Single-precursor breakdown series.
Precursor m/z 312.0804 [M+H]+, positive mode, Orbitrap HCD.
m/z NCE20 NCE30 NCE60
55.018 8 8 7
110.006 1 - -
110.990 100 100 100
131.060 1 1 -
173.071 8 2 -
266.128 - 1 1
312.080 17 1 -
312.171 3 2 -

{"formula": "C16H13N3O2S", "smiles": "O=C(c1cccs1)N1CC(c2nc(-c3ccccc3)no2)C1"}
